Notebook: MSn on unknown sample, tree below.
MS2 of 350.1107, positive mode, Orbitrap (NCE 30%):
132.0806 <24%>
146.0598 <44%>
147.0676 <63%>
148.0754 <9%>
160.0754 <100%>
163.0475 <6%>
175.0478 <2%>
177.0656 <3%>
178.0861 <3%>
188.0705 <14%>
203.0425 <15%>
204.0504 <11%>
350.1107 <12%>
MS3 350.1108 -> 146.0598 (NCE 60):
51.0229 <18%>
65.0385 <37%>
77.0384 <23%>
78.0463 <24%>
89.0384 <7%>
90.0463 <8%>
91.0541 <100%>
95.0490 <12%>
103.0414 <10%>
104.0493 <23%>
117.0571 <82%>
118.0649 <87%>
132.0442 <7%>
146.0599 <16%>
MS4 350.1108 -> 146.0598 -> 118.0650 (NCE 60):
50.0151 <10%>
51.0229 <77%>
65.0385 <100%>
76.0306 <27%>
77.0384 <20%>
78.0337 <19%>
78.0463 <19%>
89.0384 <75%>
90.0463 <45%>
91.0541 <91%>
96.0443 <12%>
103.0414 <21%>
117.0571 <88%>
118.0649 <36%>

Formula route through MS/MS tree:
C17H15F3N3O2+ -(C8H7F3N2O)-> C9H8NO+ -(CO)-> C8H8N+
Q: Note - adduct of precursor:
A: [M+H]+
Q: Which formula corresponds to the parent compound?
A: C17H14F3N3O2
Q: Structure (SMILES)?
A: Cn1ccc2c(OCC(=O)Nc3ccc(C(F)(F)F)nc3)cccc21
Q: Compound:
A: EiM08-38345
